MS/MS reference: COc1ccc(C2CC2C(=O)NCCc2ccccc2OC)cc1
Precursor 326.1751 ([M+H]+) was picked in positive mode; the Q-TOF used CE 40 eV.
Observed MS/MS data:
**LARGE, >30%** 160.053 / 135.081 / 147.081
**MEDIUM, 5-30%** 157.065 / 175.076 / 105.070 / 91.055 / 132.058 / 142.042 / 144.057 / 143.050 / 115.055 / 117.071
**SMALL, <5%** 131.050 / 79.055 / 107.050 / 103.055 / 119.086 / 120.057 / 128.062
Collision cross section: 183.0
